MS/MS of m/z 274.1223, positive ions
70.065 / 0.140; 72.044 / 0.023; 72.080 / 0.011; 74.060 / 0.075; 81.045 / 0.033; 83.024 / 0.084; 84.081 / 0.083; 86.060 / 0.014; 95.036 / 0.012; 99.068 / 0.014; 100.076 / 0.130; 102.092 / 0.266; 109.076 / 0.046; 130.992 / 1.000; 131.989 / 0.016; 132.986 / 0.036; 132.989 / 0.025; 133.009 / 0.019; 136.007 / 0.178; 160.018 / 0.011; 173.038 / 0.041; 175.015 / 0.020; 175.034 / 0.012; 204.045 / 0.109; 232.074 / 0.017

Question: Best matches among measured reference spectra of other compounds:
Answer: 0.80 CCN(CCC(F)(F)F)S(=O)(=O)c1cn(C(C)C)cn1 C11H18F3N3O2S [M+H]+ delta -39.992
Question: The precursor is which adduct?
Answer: [M+H]+
Question: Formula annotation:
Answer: C11H19N3O3S
Question: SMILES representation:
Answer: CC(C)n1cc(S(=O)(=O)N2CCCOCC2)cn1
Question: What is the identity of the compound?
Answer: 4-{[1-(propan-2-yl)-1H-pyrazol-4-yl]sulfonyl}-1,4-oxazepane
Question: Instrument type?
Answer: Bruker timsTOF Pro 2
Question: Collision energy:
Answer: 40 eV
Question: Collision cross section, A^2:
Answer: 160.7
